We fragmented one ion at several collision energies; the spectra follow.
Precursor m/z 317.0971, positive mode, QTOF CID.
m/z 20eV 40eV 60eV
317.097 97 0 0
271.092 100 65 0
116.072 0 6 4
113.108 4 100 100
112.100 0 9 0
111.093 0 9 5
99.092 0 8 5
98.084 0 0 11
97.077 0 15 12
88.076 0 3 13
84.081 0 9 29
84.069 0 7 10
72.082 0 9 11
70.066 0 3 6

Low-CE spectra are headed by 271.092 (C12H16FN2O2S+); high-CE spectra are headed by 113.108 (C6H13N2+).
adduct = [M+H]+
fragments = 271.092 C12H16FN2O2S+, 113.108 C6H13N2+, 98.084 C5H10N2+, 97.077 C5H9N2+, 88.076 C4H10NO+, 84.081 C5H10N+, 84.069 C4H8N2+, 72.082 C4H10N+
formula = C13H17FN2O4S
smiles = CC(C(=O)O)N1CCN(S(=O)(=O)c2ccccc2F)CC1
